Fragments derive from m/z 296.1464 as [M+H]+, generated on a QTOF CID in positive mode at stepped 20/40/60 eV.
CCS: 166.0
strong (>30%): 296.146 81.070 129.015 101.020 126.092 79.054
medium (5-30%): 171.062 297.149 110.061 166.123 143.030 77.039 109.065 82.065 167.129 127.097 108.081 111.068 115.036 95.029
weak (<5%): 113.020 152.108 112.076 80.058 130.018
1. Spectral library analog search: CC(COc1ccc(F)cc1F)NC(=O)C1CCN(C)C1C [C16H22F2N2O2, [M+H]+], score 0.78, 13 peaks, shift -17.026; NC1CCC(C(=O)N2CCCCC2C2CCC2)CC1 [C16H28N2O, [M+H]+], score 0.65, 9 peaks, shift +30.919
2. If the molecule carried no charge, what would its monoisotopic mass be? 295.1384
3. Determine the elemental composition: C16H19F2NO2
4. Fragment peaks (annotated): 129.015 C6H3F2O+; 126.092 C7H12NO+; 101.020 C5H3F2+; 81.070 C6H9+; 79.054 C6H7+
5. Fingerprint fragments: 77.039 = phenyl
6. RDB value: 7
7. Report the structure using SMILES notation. C#CCC(C)(C)C(=O)NC(C)COc1ccc(F)cc1F
